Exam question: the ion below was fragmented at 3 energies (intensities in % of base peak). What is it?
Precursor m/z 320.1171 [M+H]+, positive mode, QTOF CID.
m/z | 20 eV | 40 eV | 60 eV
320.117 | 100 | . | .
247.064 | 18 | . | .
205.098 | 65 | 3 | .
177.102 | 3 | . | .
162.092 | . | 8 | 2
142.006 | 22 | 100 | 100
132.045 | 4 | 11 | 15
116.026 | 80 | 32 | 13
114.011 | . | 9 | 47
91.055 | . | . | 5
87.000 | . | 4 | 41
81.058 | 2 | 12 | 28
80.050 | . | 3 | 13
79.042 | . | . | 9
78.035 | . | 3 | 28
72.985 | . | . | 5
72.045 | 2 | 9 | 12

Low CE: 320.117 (C16H19ClN3O2+) most intense. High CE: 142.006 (C6H5ClNO+) most intense.
fragments: 247.064 C13H12ClN2O+, 205.098 C11H13N2O2+, 142.006 C6H5ClNO+, 132.045 C8H6NO+, 116.026 C5H7ClN+, 114.011 C5H5ClN+, 81.058 C5H7N+, 80.050 C5H6N+
formula: C16H18ClN3O2
smiles: CN(C)C(=O)Cc1ccc(NC(=O)c2cc(Cl)cn2C)cc1
